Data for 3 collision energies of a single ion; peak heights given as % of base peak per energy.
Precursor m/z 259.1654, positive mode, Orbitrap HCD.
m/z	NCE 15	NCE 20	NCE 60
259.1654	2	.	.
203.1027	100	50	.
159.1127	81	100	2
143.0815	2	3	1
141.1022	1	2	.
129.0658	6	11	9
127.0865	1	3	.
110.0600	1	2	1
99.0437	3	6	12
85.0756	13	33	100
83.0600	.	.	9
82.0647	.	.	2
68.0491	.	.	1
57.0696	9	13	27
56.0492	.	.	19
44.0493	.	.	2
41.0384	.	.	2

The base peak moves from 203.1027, C8H15N2O4+, at the lowest energy to 85.0756, C4H9N2+, at the highest.
{"adduct": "[M+H]+", "fragments": "203.1027 C8H15N2O4+, 159.1127 C7H15N2O2+, 129.0658 C5H9N2O2+, 99.0437 C5H7O2+, 85.0756 C4H9N2+, 57.0696 C4H9+, 56.0492 C3H6N+", "formula": "C12H22N2O4", "smiles": "COC(=O)CC1CN(C(=O)OC(C)(C)C)CCN1"}
